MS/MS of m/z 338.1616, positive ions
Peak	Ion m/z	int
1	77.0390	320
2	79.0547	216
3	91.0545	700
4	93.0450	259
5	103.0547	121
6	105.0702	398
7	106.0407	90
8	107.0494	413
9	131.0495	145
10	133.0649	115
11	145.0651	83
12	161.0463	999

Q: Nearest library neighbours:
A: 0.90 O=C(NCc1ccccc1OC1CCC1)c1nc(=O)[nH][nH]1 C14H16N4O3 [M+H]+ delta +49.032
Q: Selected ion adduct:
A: [M+H]+
Q: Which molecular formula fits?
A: C18H19N5O2
Q: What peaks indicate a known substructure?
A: 91.0545 = benzyl/tropylium; 77.0390 = phenyl
Q: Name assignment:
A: N-[(2-cyclobutoxyphenyl)methyl]-7-methyl-[1,2,4]triazolo[1,5-a]pyrimidine-2-carboxamide
Q: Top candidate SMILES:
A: Cc1ccnc2nc(C(=O)NCc3ccccc3OC3CCC3)nn12
Q: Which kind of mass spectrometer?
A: Bruker timsTOF Pro 2
Q: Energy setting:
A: 60 eV
Q: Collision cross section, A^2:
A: 184.2
